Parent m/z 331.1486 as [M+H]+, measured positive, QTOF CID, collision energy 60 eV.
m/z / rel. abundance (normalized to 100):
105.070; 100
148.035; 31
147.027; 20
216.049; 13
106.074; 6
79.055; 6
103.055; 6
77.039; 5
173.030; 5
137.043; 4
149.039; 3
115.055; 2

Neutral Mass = 330.1402
Precursor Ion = C18H23N2O2S+
Fragments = 216.049 C12H10NOS+, 105.070 C8H9+, 103.055 C8H7+, 79.055 C6H7+, 77.039 C6H5+
Diagnostic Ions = 77.039 = phenyl
Formula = C18H22N2O2S
Rdbe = 9
Groups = amide, alcohol, benzene ring, thiazole
Smiles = C1C(C(C)(C)O)CN1C(=O)c1csc(Cc2ccc(C)cc2)n1
Name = 2-(1-{2-[(4-methylphenyl)methyl]-1,3-thiazole-4-carbonyl}azetidin-3-yl)propan-2-ol
